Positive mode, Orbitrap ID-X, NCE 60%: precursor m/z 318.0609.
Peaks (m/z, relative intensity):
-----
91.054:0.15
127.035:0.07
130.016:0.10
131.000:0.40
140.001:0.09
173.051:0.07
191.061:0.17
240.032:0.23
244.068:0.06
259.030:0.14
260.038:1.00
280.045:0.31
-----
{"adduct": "[M+H]+", "formula": "C13H11ClF3N3O", "smiles": "c1(NCC(O)(c2ccccc2)C(F)(F)F)ncc(Cl)cn1"}
